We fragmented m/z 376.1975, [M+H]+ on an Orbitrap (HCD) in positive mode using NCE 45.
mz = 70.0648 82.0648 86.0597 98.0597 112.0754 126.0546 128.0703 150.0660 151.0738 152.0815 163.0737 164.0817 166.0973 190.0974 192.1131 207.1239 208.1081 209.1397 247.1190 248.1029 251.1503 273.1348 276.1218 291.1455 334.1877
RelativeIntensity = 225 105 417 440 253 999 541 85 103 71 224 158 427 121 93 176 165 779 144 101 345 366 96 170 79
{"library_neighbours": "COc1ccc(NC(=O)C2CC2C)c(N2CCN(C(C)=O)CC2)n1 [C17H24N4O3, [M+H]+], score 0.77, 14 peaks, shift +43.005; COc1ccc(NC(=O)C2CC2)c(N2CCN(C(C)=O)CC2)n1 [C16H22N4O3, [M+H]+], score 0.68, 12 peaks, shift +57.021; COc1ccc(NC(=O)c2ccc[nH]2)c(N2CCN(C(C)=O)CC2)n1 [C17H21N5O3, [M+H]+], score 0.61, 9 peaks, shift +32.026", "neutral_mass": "375.1907", "formula": "C18H25N5O4", "fragments": "209.1397 C10H17N4O+, 128.0703 C6H10NO2+, 126.0546 C6H8NO2+", "smiles": "COc1ccc(NC(=O)C2CCNC(=O)C2)c(N2CCN(C(C)=O)CC2)n1"}
